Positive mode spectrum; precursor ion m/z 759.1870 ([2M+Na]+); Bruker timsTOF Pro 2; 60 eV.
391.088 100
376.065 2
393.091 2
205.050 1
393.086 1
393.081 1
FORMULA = C17H15F3N2O4
SMILES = COc1ccc(OC)c(C(=O)NCC(=O)Nc2ccc(F)c(F)c2F)c1
